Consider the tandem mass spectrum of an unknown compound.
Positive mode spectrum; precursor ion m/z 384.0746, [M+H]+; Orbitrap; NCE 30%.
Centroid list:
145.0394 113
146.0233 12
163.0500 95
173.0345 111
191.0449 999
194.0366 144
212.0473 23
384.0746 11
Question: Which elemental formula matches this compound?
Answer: C19H14ClN3O4
Question: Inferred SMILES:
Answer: O=C(OC1CCN(c2ccccc2Cl)C1=O)c1n[nH]c(=O)c2ccccc12
